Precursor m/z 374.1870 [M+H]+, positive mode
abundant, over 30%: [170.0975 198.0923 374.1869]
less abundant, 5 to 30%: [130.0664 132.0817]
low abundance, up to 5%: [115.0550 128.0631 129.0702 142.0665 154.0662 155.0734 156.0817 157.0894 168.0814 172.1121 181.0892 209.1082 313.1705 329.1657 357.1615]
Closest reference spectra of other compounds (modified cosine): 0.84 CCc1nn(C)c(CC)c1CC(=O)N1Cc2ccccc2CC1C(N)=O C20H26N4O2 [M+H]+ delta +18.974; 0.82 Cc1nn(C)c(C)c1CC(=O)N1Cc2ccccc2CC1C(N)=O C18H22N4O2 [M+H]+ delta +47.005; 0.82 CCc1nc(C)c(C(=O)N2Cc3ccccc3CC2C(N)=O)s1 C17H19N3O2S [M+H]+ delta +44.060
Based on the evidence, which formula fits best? C23H23N3O2
What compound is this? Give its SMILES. Cc1nc2ccccc2c(C)c1CC(=O)N1Cc2ccccc2CC1C(N)=O
Compound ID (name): 2-[2-(2,4-dimethylquinolin-3-yl)acetyl]-1,2,3,4-tetrahydroisoquinoline-3-carboxamide
Instrument: Bruker timsTOF Pro 2
Which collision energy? 20/40/60 eV combined
Collision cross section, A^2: 192.1
